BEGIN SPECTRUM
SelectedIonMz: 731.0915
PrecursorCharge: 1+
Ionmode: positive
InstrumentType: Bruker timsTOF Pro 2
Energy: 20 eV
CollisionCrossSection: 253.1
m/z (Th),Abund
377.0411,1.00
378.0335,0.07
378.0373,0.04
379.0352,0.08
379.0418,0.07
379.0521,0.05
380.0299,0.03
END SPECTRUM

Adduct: [2M+Na]+
Neutral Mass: 354.0508
Formula: C15H15FN2O3S2
